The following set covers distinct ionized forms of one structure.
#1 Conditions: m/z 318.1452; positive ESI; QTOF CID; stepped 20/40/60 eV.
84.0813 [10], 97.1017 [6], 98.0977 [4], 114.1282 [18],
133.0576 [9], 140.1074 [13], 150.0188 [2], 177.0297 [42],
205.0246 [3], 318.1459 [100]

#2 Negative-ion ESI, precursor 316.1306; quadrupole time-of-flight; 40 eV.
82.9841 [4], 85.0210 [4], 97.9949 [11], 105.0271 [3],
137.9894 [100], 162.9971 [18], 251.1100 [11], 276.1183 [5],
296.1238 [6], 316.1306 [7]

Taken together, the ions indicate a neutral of 317.1379 from 318.1452 as [M+H]+, 317.1379 from 316.1306 as [M-H]-.
Question: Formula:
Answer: C14H21F2N3OS
Question: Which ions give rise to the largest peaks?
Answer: from the [M+H]+ precursor, 177.0297 C6H7F2N2S+, 140.1074 C8H14NO+, 114.1282 C7H16N+, 97.1017 C7H13+, 84.0813 C5H10N+
Question: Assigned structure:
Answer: O=C(Cc1csc(NCC(F)F)n1)N1CCCC(C)C1C
Question: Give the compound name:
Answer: 2-{2-[(2,2-difluoroethyl)amino]-1,3-thiazol-4-yl}-1-(2,3-dimethylpiperidin-1-yl)ethan-1-one
